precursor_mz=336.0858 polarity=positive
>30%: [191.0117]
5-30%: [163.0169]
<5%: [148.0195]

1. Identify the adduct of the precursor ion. [M+H]+
2. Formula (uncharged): C14H13F4NO4
3. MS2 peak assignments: 191.0117 C8H3F4O+; 163.0169 C7H3F4+
4. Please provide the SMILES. C(=O)(OC)C1CN(C(=O)c2ccc(F)cc2C(F)(F)F)CCO1
5. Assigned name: methyl 4-[4-fluoro-2-(trifluoromethyl)benzoyl]morpholine-2-carboxylate
6. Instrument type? Bruker timsTOF Pro 2
7. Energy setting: 40 eV
8. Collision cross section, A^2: 161.2
